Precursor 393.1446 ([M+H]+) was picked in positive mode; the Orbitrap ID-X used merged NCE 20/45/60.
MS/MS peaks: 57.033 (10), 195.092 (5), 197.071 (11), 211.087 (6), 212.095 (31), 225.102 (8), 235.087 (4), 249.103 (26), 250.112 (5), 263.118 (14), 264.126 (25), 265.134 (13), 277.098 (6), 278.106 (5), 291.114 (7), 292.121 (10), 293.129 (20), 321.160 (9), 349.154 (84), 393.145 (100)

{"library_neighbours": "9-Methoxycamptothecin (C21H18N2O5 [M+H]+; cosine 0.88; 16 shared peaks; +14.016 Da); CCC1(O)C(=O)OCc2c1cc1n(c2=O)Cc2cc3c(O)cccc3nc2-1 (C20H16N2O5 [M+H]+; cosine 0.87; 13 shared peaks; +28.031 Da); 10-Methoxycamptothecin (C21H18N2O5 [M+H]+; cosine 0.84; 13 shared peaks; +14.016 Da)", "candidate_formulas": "C22H20N2O5 (+0.3 ppm), C21H26FO2PS (-0.5 ppm), C13H22F2N8S2 (-0.9 ppm); 73 CHNOPSFCl formulas within 5 ppm", "formula": "C22H20N2O5", "class": "Camptothecins", "groups": "lactone; phenol; alcohol; benzene ring; pyridine", "smiles": "c1(O)ccc2nc3c(c(CC)c2c1)Cn1c-3cc2c(c1=O)COC(=O)C2(O)CC", "name": "7-Ethyl-10-hydroxycamptothecin"}
